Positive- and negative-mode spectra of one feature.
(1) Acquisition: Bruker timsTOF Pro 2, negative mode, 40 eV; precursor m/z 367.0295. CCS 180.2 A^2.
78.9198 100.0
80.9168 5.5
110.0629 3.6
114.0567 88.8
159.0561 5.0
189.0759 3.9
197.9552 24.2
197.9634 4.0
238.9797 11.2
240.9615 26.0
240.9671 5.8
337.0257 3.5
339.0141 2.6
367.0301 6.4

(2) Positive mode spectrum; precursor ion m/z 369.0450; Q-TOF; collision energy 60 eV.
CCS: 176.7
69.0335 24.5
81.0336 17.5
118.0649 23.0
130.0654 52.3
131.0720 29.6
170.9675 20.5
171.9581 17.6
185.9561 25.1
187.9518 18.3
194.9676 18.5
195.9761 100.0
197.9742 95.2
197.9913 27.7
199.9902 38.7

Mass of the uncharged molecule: 368.0368 from 367.0295 as [M-H]-; 368.0377 from 369.0450 as [M+H]+.
FORMULA	C15H17BrN2O4
FRAGMENTS	from the [M+H]+ precursor, 197.9913 C8H9BrN+, 195.9761 C8H7BrN+, 185.9561 C6H5BrNO+, 130.0654 C9H8N+, 69.0335 C4H5O+
SMILES	O=C(NCC1(C(=O)O)CC1)C1CCOC1c1cncc(Br)c1
